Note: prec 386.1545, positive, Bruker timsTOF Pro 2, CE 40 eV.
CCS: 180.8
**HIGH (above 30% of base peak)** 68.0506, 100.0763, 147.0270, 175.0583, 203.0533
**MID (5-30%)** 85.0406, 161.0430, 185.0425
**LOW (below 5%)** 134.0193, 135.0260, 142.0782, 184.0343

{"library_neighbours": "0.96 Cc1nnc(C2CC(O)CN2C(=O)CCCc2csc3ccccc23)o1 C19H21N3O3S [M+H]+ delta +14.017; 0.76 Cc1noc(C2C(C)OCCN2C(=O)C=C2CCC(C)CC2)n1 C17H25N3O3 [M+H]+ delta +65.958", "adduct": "[M+H]+", "formula": "C20H23N3O3S", "name": "4-(1-benzothiophen-3-yl)-1-[(2R,4R)-4-methoxy-2-(5-methyl-1,3,4-oxadiazol-2-yl)pyrrolidin-1-yl]butan-1-one", "smiles": "c1(C)nnc(C2CC(OC)CN2C(=O)CCCc2csc3ccccc23)o1"}
